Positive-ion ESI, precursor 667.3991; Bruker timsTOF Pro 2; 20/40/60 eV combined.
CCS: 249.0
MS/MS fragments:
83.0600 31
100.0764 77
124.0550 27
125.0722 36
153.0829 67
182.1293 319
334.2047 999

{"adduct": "[2M+H]+", "precursor_ion": "C34H49F2N10O2+", "fragments": "182.1293 C9H16N3O+; 100.0764 C5H10NO+; 83.0600 C4H7N2+", "formula": "C17H24FN5O", "groups": "secondary amine, tertiary amine, pyridine, morpholine, imidazole, aryl fluoride", "smiles": "CC(NCC1OCCN(C)C1c1cncn1C)c1cncc(F)c1"}
